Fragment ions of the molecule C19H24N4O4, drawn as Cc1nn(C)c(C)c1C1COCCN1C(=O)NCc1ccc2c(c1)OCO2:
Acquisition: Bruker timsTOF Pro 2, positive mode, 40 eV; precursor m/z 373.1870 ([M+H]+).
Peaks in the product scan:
high [30-100%]: 86.061 [C4H8NO+] / 135.044 [C8H7O2+]. mid [5-30%]: 111.092 [C6H11N2+] / 153.103 [C8H13N2O+] / 196.145 [C10H18N3O+]. low [0-5%]: 222.124 [C11H16N3O2+].
